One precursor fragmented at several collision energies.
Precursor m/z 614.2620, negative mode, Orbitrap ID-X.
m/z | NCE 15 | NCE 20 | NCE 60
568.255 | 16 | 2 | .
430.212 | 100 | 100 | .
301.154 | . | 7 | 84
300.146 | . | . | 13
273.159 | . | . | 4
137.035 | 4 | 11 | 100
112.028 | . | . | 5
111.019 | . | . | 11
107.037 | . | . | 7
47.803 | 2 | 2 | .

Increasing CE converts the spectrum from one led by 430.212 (C26H28N3O3-) to one led by 137.035 (C6H5N2O2-).
ADDUCT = [M+HCOO]-
FRAGMENTS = 568.255 C32H34N5O5-, 430.212 C26H28N3O3-, 137.035 C6H5N2O2-
FORMULA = C32H35N5O5
SMILES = COc1ccc(C2(CNC(=O)C(Cc3c[nH]c4ccccc34)NC(=O)Nc3ccc([N+](=O)[O-])cc3)CCCCC2)cc1
NAME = ML-18
